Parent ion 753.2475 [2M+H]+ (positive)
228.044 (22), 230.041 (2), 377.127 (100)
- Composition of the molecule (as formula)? C19H21ClN2O4
- What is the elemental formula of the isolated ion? C38H43Cl2N4O8+
- Major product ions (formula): 377.127 C19H22ClN2O4+
- Resolved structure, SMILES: COc1cc(CNC2COc3ccccc3C2)cc(Cl)c1OCC(N)=O
- Instrument: Bruker timsTOF Pro 2
- Energy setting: 20 eV
- Collision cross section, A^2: 251.4
